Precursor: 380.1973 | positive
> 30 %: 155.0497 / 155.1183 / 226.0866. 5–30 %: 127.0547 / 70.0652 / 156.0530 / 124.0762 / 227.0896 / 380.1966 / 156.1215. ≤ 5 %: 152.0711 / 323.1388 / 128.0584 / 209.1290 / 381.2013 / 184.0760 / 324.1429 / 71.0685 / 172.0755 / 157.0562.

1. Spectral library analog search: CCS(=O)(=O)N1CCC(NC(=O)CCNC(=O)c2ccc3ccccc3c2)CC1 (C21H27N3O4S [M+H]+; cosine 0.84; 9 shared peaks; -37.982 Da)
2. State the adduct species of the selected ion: [M+H]+
3. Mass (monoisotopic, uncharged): 379.1896
4. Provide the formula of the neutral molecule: C22H25N3O3
5. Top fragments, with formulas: 226.0866 C14H12NO2+, 155.1183 C8H15N2O+, 155.0497 C11H7O+
6. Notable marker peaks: 70.0652 = pyrrolinium (proline/pyrrolidine immonium)
7. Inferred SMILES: O=C(NCCC(=O)N1CCCC1C(=O)NC1CC1)c1ccc2ccccc2c1
8. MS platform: Bruker timsTOF Pro 2
9. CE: 20/40/60 eV combined
10. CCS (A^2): 194.0
